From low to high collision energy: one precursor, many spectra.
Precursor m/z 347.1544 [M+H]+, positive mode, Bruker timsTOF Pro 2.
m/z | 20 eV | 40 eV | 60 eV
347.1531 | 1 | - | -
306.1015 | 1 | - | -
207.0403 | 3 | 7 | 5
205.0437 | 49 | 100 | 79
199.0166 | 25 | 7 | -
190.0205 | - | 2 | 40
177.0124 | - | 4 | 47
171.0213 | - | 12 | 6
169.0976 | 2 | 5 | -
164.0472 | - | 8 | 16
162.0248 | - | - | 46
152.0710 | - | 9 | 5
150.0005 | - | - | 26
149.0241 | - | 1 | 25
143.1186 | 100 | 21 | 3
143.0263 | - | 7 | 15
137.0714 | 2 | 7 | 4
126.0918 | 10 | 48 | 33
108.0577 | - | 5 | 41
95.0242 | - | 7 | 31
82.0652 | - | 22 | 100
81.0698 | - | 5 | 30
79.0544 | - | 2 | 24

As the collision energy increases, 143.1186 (C7H15N2O+) gives way to 82.0652 (C5H8N+) as the dominant ion.
Fragments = 205.0437 C10H9N2OS+, 190.0205 C9H6N2OS+, 177.0124 C8H5N2OS+, 162.0248 C8H6N2S+, 143.1186 C7H15N2O+, 126.0918 C7H12NO+, 82.0652 C5H8N+, 81.0698 C6H9+
Formula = C17H22N4O2S
Smiles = C1CN(C(=O)Nc2nc3ccc(CC)cc3s2)CCC1CC(N)=O
Name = 4-(carbamoylmethyl)-N-(6-ethyl-1,3-benzothiazol-2-yl)piperidine-1-carboxamide
